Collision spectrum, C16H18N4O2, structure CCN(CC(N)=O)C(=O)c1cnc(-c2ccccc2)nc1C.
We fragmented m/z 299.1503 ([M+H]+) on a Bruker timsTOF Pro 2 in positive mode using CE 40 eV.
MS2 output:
(66.0337, 0.172) = C4H4N+
(94.0291, 0.910) = C5H4NO+
(104.0497, 0.053)
(115.0539, 0.052)
(142.0655, 0.275)
(169.0767, 0.393) = C11H9N2+
(197.0715, 1.000) = C12H9N2O+
(199.0857, 0.061) = C12H11N2O+
Ion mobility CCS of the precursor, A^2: 172.5
